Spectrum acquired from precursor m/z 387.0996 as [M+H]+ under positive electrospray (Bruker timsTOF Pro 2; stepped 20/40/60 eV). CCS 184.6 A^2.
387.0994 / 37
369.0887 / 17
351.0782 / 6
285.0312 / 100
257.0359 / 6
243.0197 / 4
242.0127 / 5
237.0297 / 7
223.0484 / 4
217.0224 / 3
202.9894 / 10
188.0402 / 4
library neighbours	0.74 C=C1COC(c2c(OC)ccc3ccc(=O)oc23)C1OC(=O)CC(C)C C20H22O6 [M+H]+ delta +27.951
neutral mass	386.0912
candidate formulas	C21H19ClO5 (+0.6 ppm), C9H22ClF2N4O6P (-2.7 ppm), C17H17F3N2O3S (+2.9 ppm), C11H19FN4O8S (+4.0 ppm), C14H16ClFN6O4 (+4.6 ppm); 183 CHNOPSFCl formulas within 10 ppm
formula	C17H17F3N2O3S
groups	alcohol, nitrile, thioether, pyridine, furan, trifluoromethyl
smiles	Cc1ccc(-c2cc(C(F)(F)F)c(C#N)c(SCC(C)(CO)CO)n2)o1
